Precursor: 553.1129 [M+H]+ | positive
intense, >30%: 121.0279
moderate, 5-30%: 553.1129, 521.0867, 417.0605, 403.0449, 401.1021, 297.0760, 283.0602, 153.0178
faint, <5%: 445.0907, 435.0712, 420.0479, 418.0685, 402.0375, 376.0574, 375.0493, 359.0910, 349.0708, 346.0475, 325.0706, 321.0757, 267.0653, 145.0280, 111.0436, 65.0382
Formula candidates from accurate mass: C31H20O10 (0.0 ppm), C19H21ClN10O6S (+0.3 ppm), C34H18FN2O3P (+3.1 ppm), C22H27Cl2FN2O9 (-3.9 ppm); 391 CHNOPSFCl formulas within 5 ppm
Which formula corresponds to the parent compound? C31H20O10
Which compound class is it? Phenylpropanoids and polyketides / Flavonoids
Name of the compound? Bilobetin
Give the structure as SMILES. COc1ccc(-c2cc(=O)c3c(O)cc(O)cc3o2)cc1-c1c(O)cc(O)c2c(=O)cc(-c3ccc(O)cc3)oc12
Instrument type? Orbitrap ID-X
Energy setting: NCE 60%
